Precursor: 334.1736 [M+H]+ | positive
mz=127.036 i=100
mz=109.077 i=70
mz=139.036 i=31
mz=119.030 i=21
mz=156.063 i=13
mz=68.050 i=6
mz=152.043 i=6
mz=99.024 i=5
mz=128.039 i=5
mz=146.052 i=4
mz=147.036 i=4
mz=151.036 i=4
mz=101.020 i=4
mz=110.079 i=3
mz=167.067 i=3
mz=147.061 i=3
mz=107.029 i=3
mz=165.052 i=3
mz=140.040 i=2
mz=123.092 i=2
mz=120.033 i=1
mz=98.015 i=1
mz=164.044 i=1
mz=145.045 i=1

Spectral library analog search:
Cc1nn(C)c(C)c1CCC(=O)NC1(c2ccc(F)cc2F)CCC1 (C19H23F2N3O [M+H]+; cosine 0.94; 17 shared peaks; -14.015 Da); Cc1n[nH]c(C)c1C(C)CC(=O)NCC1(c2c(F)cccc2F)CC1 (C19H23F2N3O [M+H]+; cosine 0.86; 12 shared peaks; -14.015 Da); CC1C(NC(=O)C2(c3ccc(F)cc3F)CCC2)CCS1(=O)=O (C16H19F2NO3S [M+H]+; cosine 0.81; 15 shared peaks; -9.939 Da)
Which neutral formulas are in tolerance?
C8H22F3N9S (-2.3 ppm), C18H21F2N3O (+3.2 ppm), C12H23F4N3O3 (-3.7 ppm), C8H19F4N9O (+4.4 ppm), C10H23N9O2S (-9.7 ppm); 32 CHNOPSFCl formulas within 10 ppm
So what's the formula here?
C18H21F2N3O
Annotated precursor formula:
C18H22F2N3O+
SMILES:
Cc1n[nH]c(C)c1CCC(=O)NC1(c2ccc(F)cc2F)CCC1
Compound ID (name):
N-[1-(2,4-difluorophenyl)cyclobutyl]-3-(3,5-dimethyl-1H-pyrazol-4-yl)propanamide
Which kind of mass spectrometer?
Bruker timsTOF Pro 2
Which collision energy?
60 eV
